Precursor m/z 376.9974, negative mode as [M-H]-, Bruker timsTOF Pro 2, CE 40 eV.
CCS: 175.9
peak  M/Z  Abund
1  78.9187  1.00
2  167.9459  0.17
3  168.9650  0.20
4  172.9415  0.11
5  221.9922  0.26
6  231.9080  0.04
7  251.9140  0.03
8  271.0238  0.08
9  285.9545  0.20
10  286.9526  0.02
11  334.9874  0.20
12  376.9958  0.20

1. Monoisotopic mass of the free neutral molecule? 378.0049
2. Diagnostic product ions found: 78.9187 = bromide
3. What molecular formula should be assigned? C13H16BrFN2O3S
4. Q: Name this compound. N-(1-acetylpiperidin-4-yl)-5-bromo-2-fluorobenzene-1-sulfonamide
5. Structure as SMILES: CC(=O)N1CCC(NS(=O)(=O)c2cc(Br)ccc2F)CC1
